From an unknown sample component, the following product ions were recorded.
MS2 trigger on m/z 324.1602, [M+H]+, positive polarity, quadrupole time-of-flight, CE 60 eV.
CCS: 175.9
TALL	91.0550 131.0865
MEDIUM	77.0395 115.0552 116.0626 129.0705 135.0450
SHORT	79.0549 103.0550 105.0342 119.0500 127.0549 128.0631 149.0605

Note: [M+H]+ assumed; M = 324.1602 - 1.0073 = 323.1529 Da.
Even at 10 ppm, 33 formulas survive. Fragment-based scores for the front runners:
C17H22FNO4 -1.1 ppm, 100%
C20H21NO3 +2.4 ppm, 100%
C15H22ClN5O +5.1 ppm, 100%
C14H22N5O2P +5.6 ppm, 100%
C13H18FN7O2 +7.2 ppm, 100%
Candidate C20H21NO3 preferred (+2.4 ppm, RDBE 11); candidates such as C17H22FNO4 achieve the same coverage only with more heteroatom kinds.
The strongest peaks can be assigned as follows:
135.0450 C8H7O2+, loss of C12H15NO
131.0865 C10H11+, loss of C10H11NO3
129.0705 C10H9+, loss of C10H13NO3
116.0626 C9H8+, loss of C11H14NO3
115.0552 C9H7+, loss of C11H15NO3
91.0550 C7H7+, loss of C13H15NO3; benzyl/tropylium
77.0395 C6H5+, loss of C14H17NO3; phenyl
Substructure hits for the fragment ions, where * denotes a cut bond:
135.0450 *Cc1cccc2c1OCO2
131.0865 *CC1CCc2ccccc21
129.0705 *CC1CCc2ccccc21
116.0626 *C1CCc2ccccc21
Record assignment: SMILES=O=C(CCc1cccc2c1OCO2)NCC1CCc2ccccc21; formula=C20H21NO3
